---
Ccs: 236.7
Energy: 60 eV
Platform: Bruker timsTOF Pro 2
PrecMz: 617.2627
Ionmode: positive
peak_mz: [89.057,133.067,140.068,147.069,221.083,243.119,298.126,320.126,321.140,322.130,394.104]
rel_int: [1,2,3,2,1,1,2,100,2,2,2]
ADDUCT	[2M+Na]+
NEUTRAL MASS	297.1365
FORMULA	C18H19NO3
PRECURSOR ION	C36H38N2NaO6+
SMILES	Cc1ccc(C(=O)NCCc2ccc3c(c2)OCO3)cc1C
